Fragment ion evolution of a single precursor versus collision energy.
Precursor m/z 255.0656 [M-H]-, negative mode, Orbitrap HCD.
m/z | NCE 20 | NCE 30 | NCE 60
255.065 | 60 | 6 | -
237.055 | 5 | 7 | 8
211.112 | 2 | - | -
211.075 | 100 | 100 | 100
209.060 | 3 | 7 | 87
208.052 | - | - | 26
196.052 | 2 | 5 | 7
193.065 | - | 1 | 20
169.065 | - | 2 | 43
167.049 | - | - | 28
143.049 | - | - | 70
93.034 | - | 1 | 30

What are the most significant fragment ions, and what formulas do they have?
211.075 C14H11O2-; 209.060 C14H9O2-; 208.052 C14H8O2-; 193.065 C14H9O-; 93.034 C6H5O-
Which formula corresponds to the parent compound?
C15H12O4
Q: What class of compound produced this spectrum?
Organoheterocyclic compounds > Benzopyrans > 2-benzopyrans
Classification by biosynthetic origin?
Shikimates and Phenylpropanoids > Coumarins > Isocoumarins
Any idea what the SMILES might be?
O=C1OC(c2ccc(O)cc2)Cc2cccc(O)c21
Name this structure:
Hydrangenol
Occurs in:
Hydrangea macrophylla, Hydrangea serrata, Hydrangea febrifuga, Hydrangea chinensis
